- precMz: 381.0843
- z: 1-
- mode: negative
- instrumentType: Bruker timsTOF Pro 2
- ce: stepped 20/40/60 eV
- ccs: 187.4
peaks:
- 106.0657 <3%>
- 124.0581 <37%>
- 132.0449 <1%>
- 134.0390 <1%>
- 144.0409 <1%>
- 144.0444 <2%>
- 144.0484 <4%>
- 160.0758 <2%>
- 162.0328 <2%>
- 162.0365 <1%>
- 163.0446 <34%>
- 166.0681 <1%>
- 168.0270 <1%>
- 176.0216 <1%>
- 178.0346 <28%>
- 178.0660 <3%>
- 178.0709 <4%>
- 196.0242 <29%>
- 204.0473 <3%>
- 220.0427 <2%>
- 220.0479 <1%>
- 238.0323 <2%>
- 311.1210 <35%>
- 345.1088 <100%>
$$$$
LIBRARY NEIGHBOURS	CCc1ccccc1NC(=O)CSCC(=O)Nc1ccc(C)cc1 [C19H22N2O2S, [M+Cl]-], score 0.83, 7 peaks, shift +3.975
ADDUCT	[M+Cl]-
CANDIDATE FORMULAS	C17H21ClF2O3 (+0.5 ppm), C18H19FN2O2S (-0.7 ppm), C10H23FN4O4S2 (+1.2 ppm), C12H19ClN6O4 (-2.1 ppm), C15H20ClF5O (+7.6 ppm); 90 CHNOPSFCl formulas within 10 ppm
FORMULA	C18H19FN2O2S
PRECURSOR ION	C18H19ClFN2O2S-
FRAGMENTS	345.1088 C18H18FN2O2S-; 196.0242 C9H7FNOS-; 124.0581 C7H7FN-
GROUPS	amide; thioether; benzene ring; aryl fluoride
SMILES	Cc1ccc(NC(=O)CSCC(=O)Nc2cc(F)ccc2C)cc1
